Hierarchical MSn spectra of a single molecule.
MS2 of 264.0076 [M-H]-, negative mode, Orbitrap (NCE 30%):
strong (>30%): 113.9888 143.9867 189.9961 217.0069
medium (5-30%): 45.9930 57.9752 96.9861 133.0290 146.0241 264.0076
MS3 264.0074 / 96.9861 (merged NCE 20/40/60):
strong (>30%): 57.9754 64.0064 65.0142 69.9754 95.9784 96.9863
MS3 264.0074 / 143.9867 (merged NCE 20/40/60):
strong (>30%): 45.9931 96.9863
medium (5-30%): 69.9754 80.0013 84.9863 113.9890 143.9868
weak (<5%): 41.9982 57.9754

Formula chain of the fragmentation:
C10H6N3O4S-, minus C7H5NO4 gives C3HN2S-
C10H6N3O4S-, minus C7H4O2 gives C3H2N3O2S-
Q: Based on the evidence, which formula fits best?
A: C10H7N3O4S
Q: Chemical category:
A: Benzenoids > Benzene and substituted derivatives > Benzoic acids and derivatives
Q: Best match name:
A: Tizoxanide
Q: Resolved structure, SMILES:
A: O=C(Nc1ncc([N+](=O)[O-])s1)c1ccccc1O
